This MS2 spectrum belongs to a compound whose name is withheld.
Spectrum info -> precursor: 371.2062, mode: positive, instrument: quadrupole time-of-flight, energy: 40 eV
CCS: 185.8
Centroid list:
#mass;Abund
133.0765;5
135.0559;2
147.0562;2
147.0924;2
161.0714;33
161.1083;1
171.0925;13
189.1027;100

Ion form [M+H]+; neutral M computed as 371.2062 - 1.0073 = 370.1989.
formula_candidates=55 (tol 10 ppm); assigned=C18H25F3N4O; error=+2.4 ppm; rdbe=7
The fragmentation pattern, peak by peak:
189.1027 C11H13N2O+, loss of C7H13F3N2
171.0925 C8H12FN2O+, loss of C10H14F2N2
161.0714 C9H9N2O+, loss of C9H17F3N2
133.0765 C8H9N2+, loss of C10H17F3N2O
Rough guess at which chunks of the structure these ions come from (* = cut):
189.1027 *C(=O)c1cccnc1N1CCCCC1
Answer: C18H25F3N4O, CC1CN(C(=O)c2cccnc2N2CCCCC2)CCN1CC(F)(F)F
